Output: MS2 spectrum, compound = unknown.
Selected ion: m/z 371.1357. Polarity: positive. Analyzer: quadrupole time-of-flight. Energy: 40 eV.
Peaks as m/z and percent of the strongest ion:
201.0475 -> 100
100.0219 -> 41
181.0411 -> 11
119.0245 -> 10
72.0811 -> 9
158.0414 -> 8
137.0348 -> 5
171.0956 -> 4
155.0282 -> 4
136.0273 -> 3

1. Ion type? [M+H]+
2. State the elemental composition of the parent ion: C16H21F2N4O2S+
3. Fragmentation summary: 201.0475 C8H7F2N2O2+, 181.0411 C8H6FN2O2+, 171.0956 C8H15N2S+, 158.0414 C7H6F2NO+, 137.0348 C6H5N2O2+, 119.0245 C6H3N2O+, 100.0219 C4H6NS+, 72.0811 C4H10N+
4. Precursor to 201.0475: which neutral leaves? C8H14N2S
5. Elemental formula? C16H20F2N4O2S
6. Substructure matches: urea; pyridine; thiazole
7. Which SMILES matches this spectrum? CC(C)N(CCc1nccs1)C(=O)Nc1cccc(OCC(F)F)n1
